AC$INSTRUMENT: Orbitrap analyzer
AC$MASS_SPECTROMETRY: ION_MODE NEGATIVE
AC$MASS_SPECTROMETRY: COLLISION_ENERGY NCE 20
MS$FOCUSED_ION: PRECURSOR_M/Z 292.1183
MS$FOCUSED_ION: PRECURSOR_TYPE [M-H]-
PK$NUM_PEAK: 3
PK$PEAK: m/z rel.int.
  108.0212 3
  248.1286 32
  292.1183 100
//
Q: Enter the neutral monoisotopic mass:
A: 293.1263
Q: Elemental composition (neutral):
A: C15H19NO5
Q: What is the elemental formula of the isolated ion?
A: C15H18NO5-
Q: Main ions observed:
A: 248.1286 C14H18NO3-
Q: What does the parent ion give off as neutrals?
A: CO2 (carbon dioxide) to 248.1286
Q: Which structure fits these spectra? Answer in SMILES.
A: OC(=O)C(NC(=O)c1ccc2c(c1)OCCCO2)C(C)C
